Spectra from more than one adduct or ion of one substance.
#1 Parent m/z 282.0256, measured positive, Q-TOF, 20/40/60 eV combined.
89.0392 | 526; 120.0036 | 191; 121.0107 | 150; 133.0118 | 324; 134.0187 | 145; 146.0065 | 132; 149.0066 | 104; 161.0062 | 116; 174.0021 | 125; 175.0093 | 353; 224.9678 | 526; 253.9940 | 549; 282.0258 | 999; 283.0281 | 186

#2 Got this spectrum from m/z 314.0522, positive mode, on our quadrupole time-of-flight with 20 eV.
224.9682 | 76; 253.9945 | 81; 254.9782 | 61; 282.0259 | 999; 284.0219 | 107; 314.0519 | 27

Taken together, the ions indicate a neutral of 313.0445 from 282.0256 as [M+H-CH3OH]+; 313.0449 from 314.0522 as [M+H]+.
Candidate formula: C13H15NO4S2
Product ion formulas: from the [M+H-CH3OH]+ precursor, 253.9940 C10H8NO3S2+; 224.9678 C9H5O3S2+; 161.0062 C9H5OS+; 149.0066 C8H5OS+; 133.0118 C8H5S+
Structure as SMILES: CCN(C)S(=O)(=O)c1c(C(=O)OC)sc2ccccc12
